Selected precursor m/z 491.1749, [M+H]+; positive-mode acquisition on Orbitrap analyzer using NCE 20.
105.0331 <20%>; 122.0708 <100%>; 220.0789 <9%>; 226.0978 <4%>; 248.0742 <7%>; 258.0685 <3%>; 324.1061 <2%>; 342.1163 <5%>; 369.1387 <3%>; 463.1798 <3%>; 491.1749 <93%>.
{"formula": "C26H26N4O4S", "fragments": "220.0789 C12H14NOS+; 122.0708 C6H8N3+; 105.0331 C7H5O+", "class": "Benzene and substituted derivatives / Benzoic acids and derivatives", "groups": "ester, thioether, benzene ring, pyrimidine", "name": "Bentiamine", "smiles": "CC(=C(CCOC(=O)c1ccccc1)SC(=O)c1ccccc1)N(C=O)Cc1cnc(C)nc1N"}
